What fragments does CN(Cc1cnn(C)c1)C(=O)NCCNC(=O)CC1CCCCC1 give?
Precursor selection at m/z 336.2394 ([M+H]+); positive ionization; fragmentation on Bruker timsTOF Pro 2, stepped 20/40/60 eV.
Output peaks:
249.050:2 220.109:2 213.098:2 177.135:3 126.103:13[C6H12N3+] 95.062:100[C5H7N2+] 91.054:6[C7H7+] 87.056:3[C3H7N2O+] 68.050:15[C4H6N+]
